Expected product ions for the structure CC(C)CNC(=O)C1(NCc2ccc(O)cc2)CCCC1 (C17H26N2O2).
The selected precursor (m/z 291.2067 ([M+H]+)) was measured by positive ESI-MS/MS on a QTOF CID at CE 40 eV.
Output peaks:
<peaks>
<ion MZ="77.0389" y="9" label="C6H5+"/>
<ion MZ="84.0810" y="55" label="C5H10N+"/>
<ion MZ="107.0496" y="100" label="C7H7O+"/>
<ion MZ="168.1386" y="7" label="C10H18NO+"/>
</peaks>
Collision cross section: 177.5
